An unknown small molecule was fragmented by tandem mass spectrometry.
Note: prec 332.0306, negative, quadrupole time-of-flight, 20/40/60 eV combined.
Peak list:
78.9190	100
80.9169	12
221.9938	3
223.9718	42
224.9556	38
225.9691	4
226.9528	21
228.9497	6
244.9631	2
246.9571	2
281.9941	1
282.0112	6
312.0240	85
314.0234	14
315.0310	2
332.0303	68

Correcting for [M-H]-, the parent compound comes out at 332.0306 + 1.0073 = 333.0379 Da.
Elemental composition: C13H17BrFNO3, +0.9 ppm, RDBE 5.
Can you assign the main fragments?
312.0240 C13H15BrNO3-, loss of hydrogen fluoride (FH)
282.0112 C12H13BrNO2-, loss of CH3FO
223.9718 C9H7BrNO-, loss of C4H9FO2
78.9190 Br-, loss of C13H16FNO3; bromide
Substructure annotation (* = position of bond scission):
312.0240 *c1cc(Br)ccc1CCC(=O)NC(C)(CO)CO
223.9718 *NC(=O)CCc1ccc(Br)cc1*
The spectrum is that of 3-(4-bromo-2-fluorophenyl)-N-(1,3-dihydroxy-2-methylpropan-2-yl)propanamide, C13H17BrFNO3, SMILES CC(CO)(CO)NC(=O)CCc1ccc(Br)cc1F.
